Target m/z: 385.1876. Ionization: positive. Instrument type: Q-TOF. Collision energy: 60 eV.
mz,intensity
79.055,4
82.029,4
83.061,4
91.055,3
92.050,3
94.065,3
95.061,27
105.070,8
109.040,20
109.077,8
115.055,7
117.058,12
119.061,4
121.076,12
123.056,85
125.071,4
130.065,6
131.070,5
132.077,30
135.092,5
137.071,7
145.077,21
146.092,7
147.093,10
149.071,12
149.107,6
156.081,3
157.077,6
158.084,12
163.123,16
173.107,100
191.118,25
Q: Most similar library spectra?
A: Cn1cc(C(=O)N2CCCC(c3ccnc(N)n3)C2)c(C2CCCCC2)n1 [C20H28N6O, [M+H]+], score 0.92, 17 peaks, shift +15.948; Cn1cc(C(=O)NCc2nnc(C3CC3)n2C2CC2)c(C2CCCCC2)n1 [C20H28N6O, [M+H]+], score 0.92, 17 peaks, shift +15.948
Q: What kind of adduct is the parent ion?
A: [M+H]+
Q: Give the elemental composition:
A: C20H24N4O4
Q: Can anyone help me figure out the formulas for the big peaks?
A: 191.118 C11H15N2O+, 173.107 C11H13N2+, 163.123 C10H15N2+, 145.077 C9H9N2+, 123.056 C6H7N2O+, 121.076 C7H9N2+, 109.040 C5H5N2O+, 95.061 C5H7N2+
Q: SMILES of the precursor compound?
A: Cn1cc(C(=O)Nc2ccc(C(=O)NCC(=O)O)cc2)c(C2CCCCC2)n1
